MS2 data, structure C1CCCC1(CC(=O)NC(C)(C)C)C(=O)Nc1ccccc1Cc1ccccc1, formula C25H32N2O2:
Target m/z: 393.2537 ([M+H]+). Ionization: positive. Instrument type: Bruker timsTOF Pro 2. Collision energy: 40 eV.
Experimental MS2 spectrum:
83.0856[7] = C6H11+ | 84.0810[12] = C5H10N+ | 91.0547[16] = C7H7+ | 126.0918[100] = C7H12NO+ | 132.0453[9] = C8H6NO+ | 154.0867[67] = C8H12NO2+ | 210.1492[3] = C12H20NO2+ | 292.1701[5] = C20H22NO+
